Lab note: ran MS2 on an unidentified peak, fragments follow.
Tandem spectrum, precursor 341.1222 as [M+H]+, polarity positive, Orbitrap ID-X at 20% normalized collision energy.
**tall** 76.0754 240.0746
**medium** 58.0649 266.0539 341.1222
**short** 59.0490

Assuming [M+H]+, what neutral mass results? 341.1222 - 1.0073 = 340.1149 Da.
Mass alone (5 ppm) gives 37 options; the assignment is C15H15F3N4O2, error +0.6 ppm, RDBE 9.
With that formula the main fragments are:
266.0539 C12H7F3N3O+, loss of C3H9NO
240.0746 C11H9F3N3+, loss of C4H7NO2
76.0754 C3H10NO+, loss of C12H6F3N3O
58.0649 C3H8N+, loss of C12H8F3N3O2
Fragment-to-structure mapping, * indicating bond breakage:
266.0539 *C(=O)Nc1cnc(-c2cccc(C(F)(F)F)c2)cn1
240.0746 *Nc1cnc(-c2cccc(C(F)(F)F)c2)cn1
76.0754 *NC(C)CO
58.0649 *CC(C)N*
Taken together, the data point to CC(CO)NC(=O)Nc1cnc(-c2cccc(C(F)(F)F)c2)cn1 (C15H15F3N4O2).
Note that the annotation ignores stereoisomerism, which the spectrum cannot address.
